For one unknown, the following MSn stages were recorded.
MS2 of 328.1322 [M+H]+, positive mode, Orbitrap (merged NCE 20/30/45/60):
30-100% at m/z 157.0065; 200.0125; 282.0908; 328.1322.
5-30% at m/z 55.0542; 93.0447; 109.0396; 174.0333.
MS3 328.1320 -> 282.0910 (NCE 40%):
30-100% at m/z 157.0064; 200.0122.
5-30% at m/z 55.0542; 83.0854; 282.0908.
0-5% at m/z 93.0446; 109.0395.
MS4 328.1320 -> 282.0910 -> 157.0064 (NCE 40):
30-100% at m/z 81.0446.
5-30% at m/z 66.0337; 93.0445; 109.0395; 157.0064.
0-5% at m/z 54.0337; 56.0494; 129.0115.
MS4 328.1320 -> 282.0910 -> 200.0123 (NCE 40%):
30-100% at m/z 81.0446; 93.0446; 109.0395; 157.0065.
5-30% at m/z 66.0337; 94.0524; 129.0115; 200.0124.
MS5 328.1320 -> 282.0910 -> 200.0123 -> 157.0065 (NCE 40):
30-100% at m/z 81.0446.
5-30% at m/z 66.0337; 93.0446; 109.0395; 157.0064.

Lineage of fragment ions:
C14H22N3O4S+ -(C2H6O)-> C12H16N3O3S+ -(C7H11NO)-> C5H5N2O2S+
C14H22N3O4S+ -(C2H6O)-> C12H16N3O3S+ -(C6H10)-> C6H6N3O3S+ -(CHNO)-> C5H5N2O2S+
1. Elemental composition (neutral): C14H21N3O4S
2. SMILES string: C1CCCC(Nc2ccncc2S(=O)(=O)NC(=O)OCC)C1
